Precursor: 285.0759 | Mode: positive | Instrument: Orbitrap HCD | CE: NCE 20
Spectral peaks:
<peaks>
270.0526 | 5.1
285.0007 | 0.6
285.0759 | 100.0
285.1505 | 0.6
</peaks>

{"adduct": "[M+H]+", "neutral_mass": "284.0685", "candidate_formulas": "C12H8F4N4 (+0.4 ppm), C16H12O5 (+0.5 ppm), C14H14F2O2S (+1.3 ppm); 20 CHNOPSFCl formulas within 5 ppm", "formula": "C16H12O5", "class": "O-methylated flavonoids", "smiles": "COc1c(O)cc(O)c2c(=O)cc(-c3ccccc3)oc12", "name": "Wogonin"}
